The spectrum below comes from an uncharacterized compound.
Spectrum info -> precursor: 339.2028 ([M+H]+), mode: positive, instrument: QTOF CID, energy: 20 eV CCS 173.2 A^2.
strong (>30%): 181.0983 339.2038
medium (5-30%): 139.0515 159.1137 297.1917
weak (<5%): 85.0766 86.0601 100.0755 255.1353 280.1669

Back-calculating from [M+H]+, 339.2028 - 1.0073 yields a neutral mass of 338.1955 Da.
Of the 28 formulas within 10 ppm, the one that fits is C16H26N4O4 (+0.3 ppm, RDBE 6).
My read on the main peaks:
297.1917 C14H25N4O3+, loss of ketene (C2H2O)
181.0983 C9H13N2O2+, loss of C7H14N2O2
159.1137 C7H15N2O2+, loss of C9H12N2O2
139.0515 C6H7N2O2+, loss of C10H20N2O2
Substructures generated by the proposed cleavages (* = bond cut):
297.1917 *NCC1CN(C(=O)CCCc2nc(CCC)no2)CCO1
181.0983 *C(=O)CCCc1nc(CCC)no1
159.1137 *N1CCOC(CNC(C)=O)C1
139.0515 *C(=O)CCCc1nc(*)no1
Formula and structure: C16H26N4O4; CCCc1noc(CCCC(=O)N2CCOC(CNC(C)=O)C2)n1
